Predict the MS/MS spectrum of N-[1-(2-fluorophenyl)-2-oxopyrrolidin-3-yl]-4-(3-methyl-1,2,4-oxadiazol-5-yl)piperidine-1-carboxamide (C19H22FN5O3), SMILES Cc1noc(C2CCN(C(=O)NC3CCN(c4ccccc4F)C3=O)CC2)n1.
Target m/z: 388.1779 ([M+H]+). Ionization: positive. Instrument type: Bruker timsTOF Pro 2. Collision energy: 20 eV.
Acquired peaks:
168.113,1.00 C8H14N3O+;193.077,0.04 C10H10FN2O+;194.093,0.39 C9H12N3O2+;221.072,0.94 C11H10FN2O2+;
388.178,0.70 C19H23FN5O3+
